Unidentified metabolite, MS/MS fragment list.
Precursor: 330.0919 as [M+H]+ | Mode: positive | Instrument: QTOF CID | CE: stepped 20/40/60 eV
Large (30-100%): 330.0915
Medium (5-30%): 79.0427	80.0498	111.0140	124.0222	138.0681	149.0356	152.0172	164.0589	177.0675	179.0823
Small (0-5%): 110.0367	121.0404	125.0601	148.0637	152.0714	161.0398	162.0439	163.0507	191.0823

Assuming [M+H]+, what neutral mass results? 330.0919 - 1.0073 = 329.0846 Da.
formula_candidates=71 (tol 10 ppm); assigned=C16H15N3O3S; error=+3.7 ppm; rdbe=11
Which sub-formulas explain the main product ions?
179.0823 C9H11N2O2+, loss of C7H5NOS
177.0675 C9H9N2O2+, loss of C7H7NOS
164.0589 C8H8N2O2+, loss of C8H8NOS
124.0222 C6H6NS+, loss of C10H10N2O3
111.0140 C5H5NS+, loss of C11H11N2O3
Fragment-to-structure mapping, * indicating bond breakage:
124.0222 *CSc1ccncc1
111.0140 *Sc1ccncc1
Everything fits COc1ccc(-c2noc(CSc3ccncc3)n2)cc1OC, a C16H15N3O3S molecule.
